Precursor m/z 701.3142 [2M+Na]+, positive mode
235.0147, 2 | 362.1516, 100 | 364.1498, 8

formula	C16H25N3O3S
groups	amide; sulfone; imidazole; long alkyl chain
smiles	O=C(CS(=O)(=O)c1nccn1C1CC1)NC1CCCCCCC1
instrument	Bruker timsTOF Pro 2
collision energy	40 eV
ccs	264.4
